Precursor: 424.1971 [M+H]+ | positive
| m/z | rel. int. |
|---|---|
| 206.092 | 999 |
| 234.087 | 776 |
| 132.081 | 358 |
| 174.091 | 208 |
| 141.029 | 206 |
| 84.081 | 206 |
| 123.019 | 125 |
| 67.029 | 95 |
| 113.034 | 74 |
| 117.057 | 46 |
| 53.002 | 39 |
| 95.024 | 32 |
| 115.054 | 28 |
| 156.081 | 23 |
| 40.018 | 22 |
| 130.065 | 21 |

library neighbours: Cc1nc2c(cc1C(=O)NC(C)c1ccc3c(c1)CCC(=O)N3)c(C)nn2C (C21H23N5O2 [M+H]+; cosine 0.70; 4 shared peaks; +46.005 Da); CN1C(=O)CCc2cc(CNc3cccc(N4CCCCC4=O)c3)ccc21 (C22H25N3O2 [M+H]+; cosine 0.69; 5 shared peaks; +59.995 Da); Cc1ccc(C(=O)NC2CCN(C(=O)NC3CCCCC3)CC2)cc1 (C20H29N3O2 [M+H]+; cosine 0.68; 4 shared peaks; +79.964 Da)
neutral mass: 423.1907
candidate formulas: C20H33ClF2NO2P (-1.7 ppm), C22H25N5O4 (-2.0 ppm), C16H30ClF4N3O3 (-3.2 ppm); 59 CHNOPSFCl formulas within 5 ppm
formula: C22H25N5O4
fragments: 234.087 C11H12N3O3+; 206.092 C10H12N3O2+; 132.081 C9H10N+
smiles: CC(=O)N1CCC(NC(=O)C2CCCCN2C(=O)c2ccc(=O)[nH]n2)c2ccccc21
instrument: Orbitrap ID-X, MSn scans merged into one pseudo-MS2
collision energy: merged NCE 15/20/40/60
